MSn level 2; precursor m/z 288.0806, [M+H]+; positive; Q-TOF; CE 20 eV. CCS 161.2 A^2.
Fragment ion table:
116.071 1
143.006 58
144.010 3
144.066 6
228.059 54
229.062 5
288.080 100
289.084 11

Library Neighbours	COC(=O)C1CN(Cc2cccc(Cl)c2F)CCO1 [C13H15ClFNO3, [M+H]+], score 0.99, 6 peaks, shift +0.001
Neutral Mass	287.0724
Candidate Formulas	C10H16ClF2NO4 (-0.9 ppm), C8H12F3N3O5 (+1.5 ppm), C14H13N3O2S (+1.7 ppm), C13H15ClFNO3 (+3.0 ppm), C8H15F2N3O4S (-6.3 ppm); 40 CHNOPSFCl formulas within 10 ppm
Formula	C13H15ClFNO3
Smiles	COC(=O)C1CN(Cc2cc(F)ccc2Cl)CCO1
